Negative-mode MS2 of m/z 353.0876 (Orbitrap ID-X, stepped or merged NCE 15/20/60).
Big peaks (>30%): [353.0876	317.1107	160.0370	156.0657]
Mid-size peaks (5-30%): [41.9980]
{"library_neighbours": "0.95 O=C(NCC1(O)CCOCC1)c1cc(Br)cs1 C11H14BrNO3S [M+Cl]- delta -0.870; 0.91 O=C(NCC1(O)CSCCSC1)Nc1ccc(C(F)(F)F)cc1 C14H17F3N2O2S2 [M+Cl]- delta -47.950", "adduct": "[M+Cl]-", "candidate_formulas": "C17H16F2N2O2 (+0.7 ppm), C12H22N4O2S2 (-0.7 ppm), C14H17F3N2O3 (-2.9 ppm), C9H23N2O8P (-3.2 ppm); 29 CHNOPSFCl formulas within 5 ppm", "formula": "C14H17F3N2O3", "fragments": "317.1107 C14H16F3N2O3-; 160.0370 C7H5F3N-; 156.0657 C7H10NO3-", "diagnostic_ions": "41.9980 = cyanate", "smiles": "O=C(NCC1(O)CCOCC1)Nc1ccccc1C(F)(F)F"}
